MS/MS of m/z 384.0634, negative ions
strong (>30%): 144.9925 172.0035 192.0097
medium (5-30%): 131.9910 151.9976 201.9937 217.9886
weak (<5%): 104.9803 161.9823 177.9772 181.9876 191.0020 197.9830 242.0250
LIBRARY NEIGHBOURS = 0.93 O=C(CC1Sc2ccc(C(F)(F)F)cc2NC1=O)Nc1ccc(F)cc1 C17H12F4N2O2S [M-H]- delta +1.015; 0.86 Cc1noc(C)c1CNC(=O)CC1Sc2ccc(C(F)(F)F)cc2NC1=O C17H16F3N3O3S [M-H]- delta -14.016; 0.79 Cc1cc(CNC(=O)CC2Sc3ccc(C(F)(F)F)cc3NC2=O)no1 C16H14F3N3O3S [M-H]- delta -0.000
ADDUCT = [M-H]-
FORMULA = C16H14F3N3O3S
FRAGMENTS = 201.9937 C8H3F3NS-, 192.0097 C7H5F3NS-, 191.0020 C7H4F3NS-, 181.9876 C8H2F2NS-, 172.0035 C7H4F2NS-, 151.9976 C7H3FNS-, 131.9910 C7H2NS-
SMILES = n1oc(CNC(=O)CC2Sc3ccc(C(F)(F)F)cc3NC2=O)cc1C
INSTRUMENT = Bruker timsTOF Pro 2
COLLISION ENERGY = 60 eV
CCS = 251.2
